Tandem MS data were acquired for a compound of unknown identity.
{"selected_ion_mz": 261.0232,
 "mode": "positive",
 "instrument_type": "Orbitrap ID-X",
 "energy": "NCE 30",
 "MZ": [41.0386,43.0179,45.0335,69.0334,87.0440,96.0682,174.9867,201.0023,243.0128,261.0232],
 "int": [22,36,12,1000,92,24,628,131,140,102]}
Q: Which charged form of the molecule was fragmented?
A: [M+H]+
Q: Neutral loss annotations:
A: H2O (water) to 243.0128; C2H4O2 (acetic acid) to 201.0023
Q: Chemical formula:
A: C9H13BrN2O2
Q: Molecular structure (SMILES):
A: Cc1nn(C(C)CC(=O)O)c(C)c1Br
